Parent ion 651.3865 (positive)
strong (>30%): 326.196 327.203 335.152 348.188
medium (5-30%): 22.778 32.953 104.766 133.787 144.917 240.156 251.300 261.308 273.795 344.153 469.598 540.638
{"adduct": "[2M+H]+", "formula": "C18H23N5O", "instrument": "Bruker timsTOF Pro 2", "collision_energy": "20 eV", "ccs": "254.6"}
